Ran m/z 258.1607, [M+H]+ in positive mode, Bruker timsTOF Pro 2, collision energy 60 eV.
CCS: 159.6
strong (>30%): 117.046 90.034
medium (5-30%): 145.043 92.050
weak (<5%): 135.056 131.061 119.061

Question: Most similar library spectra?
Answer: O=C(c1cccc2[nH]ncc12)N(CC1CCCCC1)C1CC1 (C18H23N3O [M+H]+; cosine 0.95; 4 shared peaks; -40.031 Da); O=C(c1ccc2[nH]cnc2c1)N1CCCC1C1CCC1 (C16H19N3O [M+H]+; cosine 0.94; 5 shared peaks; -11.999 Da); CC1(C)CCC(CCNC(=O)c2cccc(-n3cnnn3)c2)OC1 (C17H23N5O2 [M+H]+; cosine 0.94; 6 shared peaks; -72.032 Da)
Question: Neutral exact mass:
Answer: 257.1528
Question: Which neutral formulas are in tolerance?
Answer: C15H19N3O (+2.4 ppm), C14H24ClNO (-4.7 ppm), C10H19F4N3 (+7.4 ppm), C8H16FN9 (+8.4 ppm); 8 CHNOPSFCl formulas within 10 ppm
Question: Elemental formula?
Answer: C15H19N3O
Question: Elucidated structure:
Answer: O=C(c1cccc2[nH]ncc12)N1CCCCCCC1
Question: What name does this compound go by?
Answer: 4-(azocane-1-carbonyl)-1H-indazole
